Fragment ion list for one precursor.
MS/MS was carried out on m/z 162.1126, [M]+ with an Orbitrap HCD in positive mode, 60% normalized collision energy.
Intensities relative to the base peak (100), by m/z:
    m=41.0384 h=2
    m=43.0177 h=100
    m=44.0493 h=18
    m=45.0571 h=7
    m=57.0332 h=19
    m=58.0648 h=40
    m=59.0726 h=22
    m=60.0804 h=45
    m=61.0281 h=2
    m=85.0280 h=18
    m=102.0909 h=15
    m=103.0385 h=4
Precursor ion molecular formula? C7H16NO3+
Peaks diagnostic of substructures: 85.0280 = acylcarnitine marker, 60.0804 = protonated trimethylamine, 58.0648 = dimethyliminium
Suggest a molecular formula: C7H16NO3+
Which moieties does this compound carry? carboxylic acid; alcohol; quaternary ammonium
Putative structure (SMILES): C[N+](C)(C)CC(O)CC(=O)O
Substance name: L-carnitine
